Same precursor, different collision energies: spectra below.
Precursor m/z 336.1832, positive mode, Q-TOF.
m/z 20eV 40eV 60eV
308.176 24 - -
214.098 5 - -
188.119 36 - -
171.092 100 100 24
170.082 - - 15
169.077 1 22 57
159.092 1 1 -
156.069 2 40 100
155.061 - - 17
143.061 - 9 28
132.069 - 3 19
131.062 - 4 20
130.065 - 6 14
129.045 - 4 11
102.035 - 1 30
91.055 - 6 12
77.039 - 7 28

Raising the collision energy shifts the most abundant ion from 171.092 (C11H11N2+) to 156.069 (C10H8N2+).
adduct	[M+H]+
fragments	308.176 C19H22N3O+; 188.119 C11H14N3+; 171.092 C11H11N2+; 169.077 C11H9N2+; 156.069 C10H8N2+; 155.061 C10H7N2+; 143.061 C9H7N2+; 132.069 C8H8N2+
formula	C19H21N5O
smiles	C(CC1(CCC#C)N=N1)C(=O)NCc1nc2ccccc2n1C1CC1
name	3-[3-(but-3-yn-1-yl)-3H-diazirin-3-yl]-N-[(1-cyclopropyl-1H-1,3-benzodiazol-2-yl)methyl]propanamide
